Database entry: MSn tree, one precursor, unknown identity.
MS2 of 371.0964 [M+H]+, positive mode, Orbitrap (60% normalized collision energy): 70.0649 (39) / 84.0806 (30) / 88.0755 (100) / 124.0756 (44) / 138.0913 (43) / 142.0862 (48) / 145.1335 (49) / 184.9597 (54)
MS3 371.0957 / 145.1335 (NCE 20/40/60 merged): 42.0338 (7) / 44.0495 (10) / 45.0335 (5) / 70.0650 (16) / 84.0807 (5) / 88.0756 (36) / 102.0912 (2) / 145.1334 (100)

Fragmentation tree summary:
C16H24BrN2O3+, minus C9H7BrO2 gives C7H17N2O+
Question: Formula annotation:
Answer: C16H23BrN2O3
Question: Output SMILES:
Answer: c1ccc(OCCC(=O)N2CCN(CCO)C(C)C2)c(Br)c1
